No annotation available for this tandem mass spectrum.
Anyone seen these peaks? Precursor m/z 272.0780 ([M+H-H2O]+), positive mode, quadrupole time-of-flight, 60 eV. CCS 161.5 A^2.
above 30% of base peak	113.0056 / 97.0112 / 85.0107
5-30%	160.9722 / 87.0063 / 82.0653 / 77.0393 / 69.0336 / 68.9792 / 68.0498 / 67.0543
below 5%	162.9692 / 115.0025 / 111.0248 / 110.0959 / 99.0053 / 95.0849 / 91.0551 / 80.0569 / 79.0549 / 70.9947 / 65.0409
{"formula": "C12H19NO3S2", "smiles": "Cc1ccc(S(=O)(=O)NCC2CCCCC2O)s1"}
